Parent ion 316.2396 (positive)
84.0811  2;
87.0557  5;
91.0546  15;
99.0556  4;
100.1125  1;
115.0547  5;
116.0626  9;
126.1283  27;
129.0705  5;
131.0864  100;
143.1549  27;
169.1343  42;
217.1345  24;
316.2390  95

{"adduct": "[M+H]+", "formula": "C19H29N3O", "fragments": "217.1345 C13H17N2O+; 169.1343 C9H17N2O+; 143.1549 C8H19N2+; 131.0864 C10H11+; 126.1283 C8H16N+", "rdbe": "7", "smiles": "CC1CCN(CCNC(=O)NCc2ccc3c(c2)CCC3)CC1", "name": "3-[(2,3-dihydro-1H-inden-5-yl)methyl]-1-[2-(4-methylpiperidin-1-yl)ethyl]urea", "instrument": "Bruker timsTOF Pro 2", "collision_energy": "stepped 20/40/60 eV", "ccs": "183.6"}
